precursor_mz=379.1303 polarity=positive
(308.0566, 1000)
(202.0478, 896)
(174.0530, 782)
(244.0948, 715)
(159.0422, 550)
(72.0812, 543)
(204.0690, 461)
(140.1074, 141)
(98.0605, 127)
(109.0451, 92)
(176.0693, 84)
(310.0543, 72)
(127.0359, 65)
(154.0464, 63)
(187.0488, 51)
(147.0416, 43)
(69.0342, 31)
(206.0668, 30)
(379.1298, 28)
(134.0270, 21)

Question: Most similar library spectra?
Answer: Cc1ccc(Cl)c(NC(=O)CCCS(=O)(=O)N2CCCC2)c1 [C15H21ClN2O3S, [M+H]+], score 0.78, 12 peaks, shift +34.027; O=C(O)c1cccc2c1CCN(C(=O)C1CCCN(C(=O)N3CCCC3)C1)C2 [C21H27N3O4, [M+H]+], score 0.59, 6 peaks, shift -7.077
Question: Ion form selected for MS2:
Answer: [M+H]+
Question: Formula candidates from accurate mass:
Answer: C16H21F3N2O3S (+1.4 ppm), C11H17ClF2N10O (-3.5 ppm), C11H19ClF4N6O2 (+9.5 ppm); 137 CHNOPSFCl formulas within 10 ppm
Question: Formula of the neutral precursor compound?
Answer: C16H21F3N2O3S
Question: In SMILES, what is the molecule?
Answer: Cc1cc(NC(=O)CCCS(=O)(=O)N2CCCC2)cc(C(F)(F)F)c1
Question: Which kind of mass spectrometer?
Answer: Bruker timsTOF Pro 2
Question: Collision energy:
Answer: 20/40/60 eV combined
Question: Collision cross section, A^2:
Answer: 184.9
